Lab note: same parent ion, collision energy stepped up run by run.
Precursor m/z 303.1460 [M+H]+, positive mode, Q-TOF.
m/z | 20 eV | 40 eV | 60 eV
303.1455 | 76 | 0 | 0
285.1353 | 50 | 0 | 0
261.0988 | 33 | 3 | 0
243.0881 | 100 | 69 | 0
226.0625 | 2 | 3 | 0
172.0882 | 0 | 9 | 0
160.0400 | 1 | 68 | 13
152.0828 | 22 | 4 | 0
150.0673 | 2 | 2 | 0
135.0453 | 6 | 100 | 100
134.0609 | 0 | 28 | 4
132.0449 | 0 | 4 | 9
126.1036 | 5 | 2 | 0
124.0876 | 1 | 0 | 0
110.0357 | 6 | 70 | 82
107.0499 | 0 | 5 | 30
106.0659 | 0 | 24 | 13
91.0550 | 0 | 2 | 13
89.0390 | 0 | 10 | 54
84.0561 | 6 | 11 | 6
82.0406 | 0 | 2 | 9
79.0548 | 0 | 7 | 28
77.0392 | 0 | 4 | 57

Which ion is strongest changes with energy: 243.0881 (C12H11N4O2+) at the low end, 135.0453 (C8H7O2+) at the high end.
Determine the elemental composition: C15H18N4O3. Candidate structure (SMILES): CC(C)n1cc(NC(=O)NCc2cccc(C(=O)O)c2)cn1.
